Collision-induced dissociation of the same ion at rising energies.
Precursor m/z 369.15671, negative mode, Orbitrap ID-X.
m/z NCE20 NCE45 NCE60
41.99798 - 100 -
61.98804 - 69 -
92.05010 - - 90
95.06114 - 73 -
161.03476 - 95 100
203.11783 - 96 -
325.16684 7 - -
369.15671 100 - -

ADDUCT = [M-H]-
FORMULA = C19H22N4O4
SMILES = Cc1cc(C(=O)Nc2ccc(C(=O)N3CCC(C(=O)O)CC3)cc2)nn1C
